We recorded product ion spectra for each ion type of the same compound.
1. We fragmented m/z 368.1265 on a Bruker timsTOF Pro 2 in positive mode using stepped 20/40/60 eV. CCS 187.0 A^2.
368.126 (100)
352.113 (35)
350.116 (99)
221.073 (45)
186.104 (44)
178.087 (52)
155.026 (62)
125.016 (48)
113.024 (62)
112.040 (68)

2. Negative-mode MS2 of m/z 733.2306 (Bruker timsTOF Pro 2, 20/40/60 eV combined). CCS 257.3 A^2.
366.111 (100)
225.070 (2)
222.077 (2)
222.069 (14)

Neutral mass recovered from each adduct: 367.1192 from 368.1265 as [M+H]+; 367.1189 from 733.2306 as [2M-H]-.
FORMULA	C18H22ClNO5
FRAGMENTS	from the [2M-H]- precursor, 366.111 C18H21ClNO5-; 222.069 C12H13ClNO-
NAME	2-({[4-(5-chloro-2-methoxyphenyl)oxan-4-yl]methyl}carbamoyl)cyclopropane-1-carboxylic acid
SMILES	COc1ccc(Cl)cc1C1(CNC(=O)C2CC2C(=O)O)CCOCC1
